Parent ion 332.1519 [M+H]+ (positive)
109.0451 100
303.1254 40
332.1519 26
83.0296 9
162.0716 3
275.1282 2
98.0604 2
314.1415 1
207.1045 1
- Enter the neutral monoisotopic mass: 331.1445
- Which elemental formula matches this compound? C16H18FN5O2
- double_bond_equivalents: 10
- Report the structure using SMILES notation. Cc1c(NC(=O)C2(C)CNC(=O)C2)nnn1Cc1ccccc1F
- Instrument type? Bruker timsTOF Pro 2
- Energy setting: stepped 20/40/60 eV
- Collision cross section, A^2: 178.1
